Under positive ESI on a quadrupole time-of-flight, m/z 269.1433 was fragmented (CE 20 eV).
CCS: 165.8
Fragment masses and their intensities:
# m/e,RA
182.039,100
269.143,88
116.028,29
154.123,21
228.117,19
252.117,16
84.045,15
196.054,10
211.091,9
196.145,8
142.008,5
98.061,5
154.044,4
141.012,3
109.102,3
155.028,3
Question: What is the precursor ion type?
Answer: [M+H]+
Question: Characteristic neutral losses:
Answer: H3N (ammonia) to 252.117
Question: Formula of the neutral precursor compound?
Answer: C12H20N4OS
Question: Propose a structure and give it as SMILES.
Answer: Cc1nsc(NC2CCC(=O)NC2C(C)(C)C)n1
